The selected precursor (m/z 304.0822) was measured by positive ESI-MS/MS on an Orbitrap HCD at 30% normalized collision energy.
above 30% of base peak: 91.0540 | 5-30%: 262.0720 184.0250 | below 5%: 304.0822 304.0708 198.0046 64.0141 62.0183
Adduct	[M+H]+
Formula	C16H17NOS2
Precursor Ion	C16H18NOS2+
Name	1-[1-benzyl-6-methyl-4-(methylsulfanyl)-2-thioxo-1,2-dihydro-3-pyridinyl]ethanone
Smiles	C(C)(=O)c1c(SC)cc(C)n(Cc2ccccc2)c1=S
